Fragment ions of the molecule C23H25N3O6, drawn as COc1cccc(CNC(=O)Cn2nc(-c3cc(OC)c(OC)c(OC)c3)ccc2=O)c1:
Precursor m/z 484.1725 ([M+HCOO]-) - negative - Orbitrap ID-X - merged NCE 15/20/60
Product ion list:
44.998; 100 | 217.038; 3 |
232.062; 14 = C12H10NO4- | 275.104; 16 = C14H15N2O4- |
438.168; 3 = C23H24N3O6-
